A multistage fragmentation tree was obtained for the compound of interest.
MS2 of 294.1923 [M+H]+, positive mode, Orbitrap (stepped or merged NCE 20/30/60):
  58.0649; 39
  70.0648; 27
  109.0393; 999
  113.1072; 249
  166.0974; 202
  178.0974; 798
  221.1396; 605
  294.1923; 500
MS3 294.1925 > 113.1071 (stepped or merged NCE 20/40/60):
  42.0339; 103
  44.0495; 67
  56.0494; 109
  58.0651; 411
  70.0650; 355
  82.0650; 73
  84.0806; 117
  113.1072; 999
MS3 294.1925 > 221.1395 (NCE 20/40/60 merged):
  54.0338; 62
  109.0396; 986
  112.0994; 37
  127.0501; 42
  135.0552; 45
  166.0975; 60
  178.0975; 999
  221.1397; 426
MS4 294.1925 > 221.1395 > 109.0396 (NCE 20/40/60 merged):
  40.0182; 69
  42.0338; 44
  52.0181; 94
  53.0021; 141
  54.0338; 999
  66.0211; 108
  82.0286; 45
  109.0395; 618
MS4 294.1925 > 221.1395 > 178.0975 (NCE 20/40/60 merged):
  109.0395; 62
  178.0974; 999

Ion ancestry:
C14H24N5O2+ -(C8H11N3O2)-> C6H13N2+
C14H24N5O2+ -(C3H7NO)-> C11H17N4O+ -(C6H12N2)-> C5H5N2O+
C14H24N5O2+ -(C3H7NO)-> C11H17N4O+ -(C2H5N)-> C9H12N3O+
formula: C14H23N5O2
smiles: n1(C)nccc1C(=O)N1CCCN(CC(=O)NCC)CC1
